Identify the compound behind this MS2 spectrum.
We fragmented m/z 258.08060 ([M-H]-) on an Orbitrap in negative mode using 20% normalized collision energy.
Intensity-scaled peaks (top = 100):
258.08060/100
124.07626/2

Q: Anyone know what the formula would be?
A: C11H17NO4S
Q: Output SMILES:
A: O=C(NS(=O)(=O)C1CCOC1)C1CC1C1CC1
